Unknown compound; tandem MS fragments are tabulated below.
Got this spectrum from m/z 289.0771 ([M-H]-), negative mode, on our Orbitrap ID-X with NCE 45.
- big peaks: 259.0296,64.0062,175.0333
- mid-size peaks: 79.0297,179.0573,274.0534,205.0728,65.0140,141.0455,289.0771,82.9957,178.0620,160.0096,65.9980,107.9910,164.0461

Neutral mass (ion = [M-H]-): 289.0771 + 1.0073 = 290.0844 Da.
Considering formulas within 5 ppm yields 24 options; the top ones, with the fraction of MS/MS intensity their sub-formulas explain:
C10H15FN4O3S -1.8 ppm, 97%
C13H14N4O2S +2.2 ppm, 100%
C8H9F3N8O -2.6 ppm, 70%
C12H16ClFN2O3 +3.5 ppm, 79%
C11H16FN2O4P +4.2 ppm, 79%
Looks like C13H14N4O2S is the answer: fragments fit, +2.2 ppm, RDBE 9.
Fragment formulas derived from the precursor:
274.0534 C12H10N4O2S-, loss of a methyl radical (CH3)
259.0296 C11H7N4O2S-, loss of C2H6
205.0728 C9H9N4O2-, loss of C4H4S
179.0573 C7H7N4O2-, loss of C6H6S
178.0620 C8H8N3O2-, loss of C5H5NS
164.0461 C7H6N3O2-, loss of C6H7NS
107.9910 C5H2NS-, loss of C8H11N3O2
82.9957 C4H3S-, loss of C9H10N4O2
Best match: 1,3-dimethyl-2,4-dioxo-6-{[1-(thiophen-3-yl)ethyl]amino}-1,2,3,4-tetrahydropyrimidine-5-carbonitrile (C13H14N4O2S), SMILES CC(Nc1c(C#N)c(=O)n(C)c(=O)n1C)c1ccsc1
Mirror-image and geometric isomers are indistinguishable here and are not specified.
